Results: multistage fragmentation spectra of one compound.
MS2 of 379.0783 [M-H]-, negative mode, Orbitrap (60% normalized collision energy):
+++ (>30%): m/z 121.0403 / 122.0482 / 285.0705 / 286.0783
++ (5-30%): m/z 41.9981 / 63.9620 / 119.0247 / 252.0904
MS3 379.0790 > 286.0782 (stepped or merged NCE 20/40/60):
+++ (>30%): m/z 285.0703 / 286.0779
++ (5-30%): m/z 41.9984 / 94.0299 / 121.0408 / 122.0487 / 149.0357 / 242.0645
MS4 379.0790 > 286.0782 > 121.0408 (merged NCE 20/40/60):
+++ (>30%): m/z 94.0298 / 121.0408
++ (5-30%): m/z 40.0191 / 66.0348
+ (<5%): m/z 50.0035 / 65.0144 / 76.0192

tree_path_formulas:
C17H19N2O4S2- -(C2H5O2S)-> C15H14N2O2S-
Formula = C17H20N2O4S2
Smiles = COc1ccc(NC(=O)c2csc3c2CCCC3)cc1NS(C)(=O)=O
